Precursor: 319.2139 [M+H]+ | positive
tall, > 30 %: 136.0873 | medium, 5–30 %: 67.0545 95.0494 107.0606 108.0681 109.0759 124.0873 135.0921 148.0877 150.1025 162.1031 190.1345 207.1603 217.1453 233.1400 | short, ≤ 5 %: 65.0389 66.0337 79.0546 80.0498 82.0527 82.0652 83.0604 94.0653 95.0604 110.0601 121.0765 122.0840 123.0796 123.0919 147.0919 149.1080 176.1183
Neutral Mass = 318.2056
Formula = C17H26N4O2
Groups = amide, alcohol, piperidine, pyrimidine
Smiles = Cc1cc(N2CCC(NC(=O)C(C)(O)C3CC3)CC2)nc(C)n1
Instrument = Bruker timsTOF Pro 2
Collision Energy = 60 eV
Ccs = 185.5
